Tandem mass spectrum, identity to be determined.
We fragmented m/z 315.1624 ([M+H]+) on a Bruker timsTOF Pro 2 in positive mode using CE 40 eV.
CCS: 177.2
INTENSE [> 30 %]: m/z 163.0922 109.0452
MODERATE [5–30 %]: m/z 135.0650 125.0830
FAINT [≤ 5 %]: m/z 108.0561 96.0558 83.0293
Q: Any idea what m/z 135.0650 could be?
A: C6H7N4+
Q: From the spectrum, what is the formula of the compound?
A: C17H19FN4O
Q: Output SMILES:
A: c1ccc(F)cc1C1(C(=O)NCc2nccc(N)n2)CCCC1
Q: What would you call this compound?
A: N-[(4-aminopyrimidin-2-yl)methyl]-1-(3-fluorophenyl)cyclopentane-1-carboxamide
